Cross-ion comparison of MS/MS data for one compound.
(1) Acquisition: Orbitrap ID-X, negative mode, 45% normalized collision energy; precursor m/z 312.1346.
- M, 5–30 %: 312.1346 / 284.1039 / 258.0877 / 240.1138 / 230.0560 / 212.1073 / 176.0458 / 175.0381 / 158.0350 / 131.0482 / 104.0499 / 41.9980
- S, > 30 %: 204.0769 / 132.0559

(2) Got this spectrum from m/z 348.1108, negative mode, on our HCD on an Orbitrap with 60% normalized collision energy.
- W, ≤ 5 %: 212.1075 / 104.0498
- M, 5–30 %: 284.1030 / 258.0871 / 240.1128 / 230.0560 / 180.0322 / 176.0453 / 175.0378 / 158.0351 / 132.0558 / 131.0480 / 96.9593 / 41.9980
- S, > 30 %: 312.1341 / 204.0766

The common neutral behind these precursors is 313.1419 from 312.1346 as [M-H]-, 313.1414 from 348.1108 as [M+Cl]-.
What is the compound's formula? C17H19N3O3. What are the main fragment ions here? from the [M-H]- precursor, 230.0560 C11H8N3O3-, 204.0769 C10H10N3O2-, 132.0559 C7H6N3-, 131.0482 C7H5N3-, 41.9980 CNO-. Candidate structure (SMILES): N(C(=O)C1CC=CCC1)c1ccn2ncc(C(=O)OCC)c2c1.
